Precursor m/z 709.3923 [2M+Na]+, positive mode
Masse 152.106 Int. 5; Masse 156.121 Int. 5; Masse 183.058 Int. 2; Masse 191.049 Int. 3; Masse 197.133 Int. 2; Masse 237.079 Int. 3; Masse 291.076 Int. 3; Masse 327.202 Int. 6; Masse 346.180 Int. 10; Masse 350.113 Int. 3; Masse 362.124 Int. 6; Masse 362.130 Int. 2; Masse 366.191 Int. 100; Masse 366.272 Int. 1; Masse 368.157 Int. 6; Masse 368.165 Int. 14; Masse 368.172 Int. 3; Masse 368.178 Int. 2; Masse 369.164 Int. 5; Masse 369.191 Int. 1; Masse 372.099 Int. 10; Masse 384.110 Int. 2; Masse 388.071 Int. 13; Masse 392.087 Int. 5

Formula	C18H25N5O2
Fragments	366.191 C18H25N5NaO2+
Smiles	CC(NC(=O)N1CCCC1C(C)(C)O)c1ccc(-n2ccnn2)cc1
Name	2-(2-hydroxypropan-2-yl)-N-{1-[4-(1H-1,2,3-triazol-1-yl)phenyl]ethyl}pyrrolidine-1-carboxamide
Instrument	Bruker timsTOF Pro 2
Collision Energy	stepped 20/40/60 eV
Ccs	252.9
